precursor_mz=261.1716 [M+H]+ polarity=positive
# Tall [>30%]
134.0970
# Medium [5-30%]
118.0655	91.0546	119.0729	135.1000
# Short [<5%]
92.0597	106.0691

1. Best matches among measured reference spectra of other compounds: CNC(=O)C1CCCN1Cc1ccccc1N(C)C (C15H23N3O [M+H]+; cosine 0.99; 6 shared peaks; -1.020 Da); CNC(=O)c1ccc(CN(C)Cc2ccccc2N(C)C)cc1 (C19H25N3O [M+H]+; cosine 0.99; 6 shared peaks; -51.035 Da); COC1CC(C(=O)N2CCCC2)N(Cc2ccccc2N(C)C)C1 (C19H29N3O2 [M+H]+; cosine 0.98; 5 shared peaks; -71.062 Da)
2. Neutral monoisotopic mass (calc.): 260.1637
3. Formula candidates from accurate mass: C14H20N4O (+2.4 ppm), C13H25ClN2O (-4.7 ppm), C9H20F4N4 (+7.4 ppm), C7H17FN10 (+8.3 ppm); 8 CHNOPSFCl formulas within 10 ppm
4. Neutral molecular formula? C14H20N4O
5. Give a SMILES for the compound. Cc1nnc(CN(C)Cc2ccccc2N(C)C)o1
6. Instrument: Bruker timsTOF Pro 2
7. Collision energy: stepped 20/40/60 eV
8. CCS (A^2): 156.1
